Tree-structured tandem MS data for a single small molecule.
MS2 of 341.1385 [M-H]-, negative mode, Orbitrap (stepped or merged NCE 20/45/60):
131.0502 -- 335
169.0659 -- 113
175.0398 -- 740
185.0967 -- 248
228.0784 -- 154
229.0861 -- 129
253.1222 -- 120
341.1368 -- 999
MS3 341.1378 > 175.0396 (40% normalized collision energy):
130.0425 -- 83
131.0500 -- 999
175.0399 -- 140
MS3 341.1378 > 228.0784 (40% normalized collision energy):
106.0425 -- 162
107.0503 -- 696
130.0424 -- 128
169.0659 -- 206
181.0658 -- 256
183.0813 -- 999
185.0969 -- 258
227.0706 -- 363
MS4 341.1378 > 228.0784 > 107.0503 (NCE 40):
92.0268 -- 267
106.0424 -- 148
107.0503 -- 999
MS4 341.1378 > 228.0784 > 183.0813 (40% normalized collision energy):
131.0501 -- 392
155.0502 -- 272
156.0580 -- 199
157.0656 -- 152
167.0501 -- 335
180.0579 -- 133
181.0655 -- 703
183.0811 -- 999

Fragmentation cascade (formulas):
C20H21O5- -(C10H14O2)-> C10H7O3-
C20H21O5- -(C6H9O2)-> C14H12O3- -(C7H5O2)-> C7H7O-
C20H21O5- -(C6H9O2)-> C14H12O3- -(CHO2)-> C13H11O-
Question: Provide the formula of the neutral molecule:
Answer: C20H22O5
Question: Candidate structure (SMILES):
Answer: C=CC(C)(CC1CC(C)C(=O)O1)c1c(O)c2c(C)cccc2oc1=O
